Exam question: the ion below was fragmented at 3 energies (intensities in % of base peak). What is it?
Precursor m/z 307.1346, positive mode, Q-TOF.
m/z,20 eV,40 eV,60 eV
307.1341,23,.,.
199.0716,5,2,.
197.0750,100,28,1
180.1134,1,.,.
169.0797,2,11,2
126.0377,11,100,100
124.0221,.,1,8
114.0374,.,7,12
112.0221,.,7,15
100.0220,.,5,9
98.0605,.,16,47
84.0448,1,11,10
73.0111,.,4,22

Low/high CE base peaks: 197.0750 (C9H13N2OS+) / 126.0377 (C6H8NS+).
adduct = [M+H]+
fragments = 197.0750 C9H13N2OS+, 169.0797 C8H13N2S+, 126.0377 C6H8NS+, 114.0374 C5H8NS+, 112.0221 C5H6NS+, 98.0605 C5H8NO+, 84.0448 C4H6NO+
formula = C13H18N6OS
smiles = Cc1csc(C2CN(Cc3nnnn3C3CC3)CCO2)n1
